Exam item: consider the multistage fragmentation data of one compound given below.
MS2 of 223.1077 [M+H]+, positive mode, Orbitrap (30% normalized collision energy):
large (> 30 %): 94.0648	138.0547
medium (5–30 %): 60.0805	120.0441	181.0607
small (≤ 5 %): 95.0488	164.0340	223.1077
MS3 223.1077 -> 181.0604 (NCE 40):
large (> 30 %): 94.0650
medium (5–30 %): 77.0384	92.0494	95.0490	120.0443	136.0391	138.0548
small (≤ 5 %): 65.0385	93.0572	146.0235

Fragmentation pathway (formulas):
C11H15N2O3+ -(C3H6)-> C8H9N2O3+
{"formula": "C11H14N2O3", "smiles": "CC(C)NC(=O)Nc1ccc(C(=O)O)cc1"}
